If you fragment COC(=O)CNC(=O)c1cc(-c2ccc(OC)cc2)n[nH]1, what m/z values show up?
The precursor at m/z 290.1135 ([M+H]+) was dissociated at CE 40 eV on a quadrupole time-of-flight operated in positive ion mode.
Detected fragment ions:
(146.0604 999) (201.0664 825) [C11H9N2O2+] (173.0716 121) [C10H9N2O+] (91.0549 55) [C7H7+] (145.0659 30) (214.0975 25) [C12H12N3O+] (186.0430 20) [C10H6N2O2+]
